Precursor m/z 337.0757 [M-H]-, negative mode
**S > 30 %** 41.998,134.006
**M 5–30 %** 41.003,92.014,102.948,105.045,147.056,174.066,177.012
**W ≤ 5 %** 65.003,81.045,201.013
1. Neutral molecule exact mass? 338.0837
2. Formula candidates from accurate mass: C13H20Cl2F4O (+0.7 ppm), C17H14N4O2S (-2.3 ppm), C18H15N2O3P (+2.8 ppm); 49 CHNOPSFCl formulas within 5 ppm
3. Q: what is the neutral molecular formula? C17H14N4O2S
4. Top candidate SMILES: Cn1nccc1-c1ccc(CNC(=O)c2ccc3ncsc3c2)o1
5. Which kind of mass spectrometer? Orbitrap ID-X
6. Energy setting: NCE 60
